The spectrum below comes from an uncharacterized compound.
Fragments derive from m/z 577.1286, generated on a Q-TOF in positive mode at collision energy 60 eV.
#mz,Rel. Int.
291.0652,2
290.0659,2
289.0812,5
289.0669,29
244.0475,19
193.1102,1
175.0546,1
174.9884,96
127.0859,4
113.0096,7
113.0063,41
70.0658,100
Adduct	[2M+H]+
Formula	C11H16N2O3S2
Smiles	CS(=O)(=O)c1ccc(CNC(=O)C2CCCN2)s1
